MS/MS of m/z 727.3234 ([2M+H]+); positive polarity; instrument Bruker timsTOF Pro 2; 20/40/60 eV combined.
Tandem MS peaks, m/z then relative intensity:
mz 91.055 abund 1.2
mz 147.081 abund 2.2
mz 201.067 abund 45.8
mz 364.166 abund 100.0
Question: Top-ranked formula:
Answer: C21H21N3O3
Question: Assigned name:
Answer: 1-cyclopropyl-5-[3-(phenoxymethyl)azetidine-1-carbonyl]-2,3-dihydro-1H-1,3-benzodiazol-2-one
Question: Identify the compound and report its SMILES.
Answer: O=C(c1ccc2c(c1)[nH]c(=O)n2C1CC1)N1CC(COc2ccccc2)C1
